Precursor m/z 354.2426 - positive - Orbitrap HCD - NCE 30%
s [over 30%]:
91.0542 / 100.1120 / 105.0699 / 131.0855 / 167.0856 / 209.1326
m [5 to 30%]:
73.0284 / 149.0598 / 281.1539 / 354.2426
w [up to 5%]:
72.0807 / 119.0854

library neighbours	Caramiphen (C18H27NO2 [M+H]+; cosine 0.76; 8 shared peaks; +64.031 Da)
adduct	[M+H]+
candidate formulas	C23H31NO2 (-0.4 ppm), C15H33ClFN5O (-1.3 ppm), C18H34F3NS (-3.1 ppm), C18H31F4NO (+3.2 ppm), C16H28FN7O (+3.9 ppm); 12 CHNOPSFCl formulas within 5 ppm
formula	C23H31NO2
fragments	281.1539 C19H21O2+; 209.1326 C16H17+; 167.0856 C13H11+; 131.0855 C10H11+; 100.1120 C6H14N+
class	Diphenylmethanes
smiles	C(COC(=O)C(CCC)(c1ccccc1)c1ccccc1)N(CC)CC
name	proadifen
